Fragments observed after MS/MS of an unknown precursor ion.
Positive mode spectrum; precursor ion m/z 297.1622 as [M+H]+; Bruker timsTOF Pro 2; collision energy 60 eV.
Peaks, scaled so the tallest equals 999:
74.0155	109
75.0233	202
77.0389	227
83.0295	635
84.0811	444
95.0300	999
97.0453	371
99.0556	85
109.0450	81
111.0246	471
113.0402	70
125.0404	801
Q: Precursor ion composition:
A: C15H22FN2O3+
Q: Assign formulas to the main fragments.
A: 125.0404 C7H6FO+; 111.0246 C6H4FO+; 97.0453 C6H6F+; 95.0300 C6H4F+; 84.0811 C5H10N+; 83.0295 C5H4F+; 77.0389 C6H5+; 75.0233 C6H3+
Q: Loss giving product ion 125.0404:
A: C8H16N2O2
Q: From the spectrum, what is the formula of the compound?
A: C15H21FN2O3
Q: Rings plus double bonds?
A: 6
Q: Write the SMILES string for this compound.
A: CC1OCCC1NC(=O)NC(C)COc1ccc(F)cc1
